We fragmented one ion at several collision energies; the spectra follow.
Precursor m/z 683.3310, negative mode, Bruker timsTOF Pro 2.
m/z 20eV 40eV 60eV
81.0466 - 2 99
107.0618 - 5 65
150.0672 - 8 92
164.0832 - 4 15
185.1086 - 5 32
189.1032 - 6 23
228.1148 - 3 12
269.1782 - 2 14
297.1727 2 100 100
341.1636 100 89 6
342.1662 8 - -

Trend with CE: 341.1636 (C18H21N4O3-) dominant early, 297.1727 (C17H21N4O-) dominant late.
Question: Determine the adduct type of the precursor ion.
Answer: [2M-H]-
Question: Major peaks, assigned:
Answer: 341.1636 C18H21N4O3-, 297.1727 C17H21N4O-, 269.1782 C16H21N4-, 189.1032 C11H13N2O-, 185.1086 C12H13N2-, 164.0832 C8H10N3O-, 150.0672 C7H8N3O-, 81.0466 C4H5N2-
Question: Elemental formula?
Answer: C18H22N4O3
Question: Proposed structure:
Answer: Cc1ccc(N2CCN(C(=O)c3cc(C(=O)O)nn3C)CC2)c(C)c1
